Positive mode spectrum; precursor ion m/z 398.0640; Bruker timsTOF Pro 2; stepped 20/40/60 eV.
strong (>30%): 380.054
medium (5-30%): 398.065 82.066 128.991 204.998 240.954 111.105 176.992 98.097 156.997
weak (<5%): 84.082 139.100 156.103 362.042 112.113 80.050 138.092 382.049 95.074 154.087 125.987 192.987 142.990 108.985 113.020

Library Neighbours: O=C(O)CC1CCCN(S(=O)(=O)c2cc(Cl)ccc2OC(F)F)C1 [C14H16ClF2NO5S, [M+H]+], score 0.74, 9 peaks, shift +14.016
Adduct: [M+H]+
Candidate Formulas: C15H18ClF2NO5S (+1.2 ppm), C14H18F2NO6PS (+1.7 ppm), C11H22F2NO6PS2 (-6.8 ppm), C19H9F6NO2 (+7.5 ppm), C21H16FNO2S2 (-9.9 ppm); 194 CHNOPSFCl formulas within 10 ppm
Formula: C15H18ClF2NO5S
Diagnostic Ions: 84.082 = tetrahydropyridinium (piperidine type)
Rdbe: 6
Groups: carboxylic acid; sulfonamide; benzene ring; piperidine; aryl chloride
Name: 3-{1-[3-chloro-4-(difluoromethoxy)benzenesulfonyl]piperidin-4-yl}propanoic acid
Smiles: O=C(O)CCC1CCN(S(=O)(=O)c2ccc(OC(F)F)c(Cl)c2)CC1
